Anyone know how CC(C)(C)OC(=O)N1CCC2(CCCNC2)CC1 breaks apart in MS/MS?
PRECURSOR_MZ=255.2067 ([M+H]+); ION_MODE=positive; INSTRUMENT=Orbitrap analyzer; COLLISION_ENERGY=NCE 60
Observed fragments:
   peak_mz  INTENSITY
   44.0495      0.100
   56.0494      0.050
   57.0698      0.029
   67.0541      0.096
   70.0650      0.041
   79.0541      0.044
   93.0697      0.050
   95.0854      0.053
   96.0806      0.039
  109.1010      0.101
  110.0963      0.066
  124.1119      0.090
  126.1275      0.053
  138.1275      0.466
  155.1540      1.000
  199.1440      0.187
